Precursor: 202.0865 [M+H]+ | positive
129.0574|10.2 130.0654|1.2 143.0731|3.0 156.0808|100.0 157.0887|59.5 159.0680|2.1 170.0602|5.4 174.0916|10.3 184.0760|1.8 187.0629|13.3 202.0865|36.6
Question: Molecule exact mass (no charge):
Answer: 201.0790
Question: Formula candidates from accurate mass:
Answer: C4H13ClFN5O (-0.2 ppm), C12H11NO2 (+1.2 ppm), C5H11N7S (-2.2 ppm), C9H12FNO3 (-4.5 ppm); 5 CHNOPSFCl formulas within 5 ppm
Question: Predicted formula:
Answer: C12H11NO2
Question: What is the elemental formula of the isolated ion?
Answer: C12H12NO2+
Question: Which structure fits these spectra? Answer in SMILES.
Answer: CC(C(=O)O)c1cnc2ccccc2c1
Question: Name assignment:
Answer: 2-(quinolin-3-yl)propanoic acid
Question: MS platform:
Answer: Orbitrap ID-X
Question: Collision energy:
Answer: 45% (normalized)
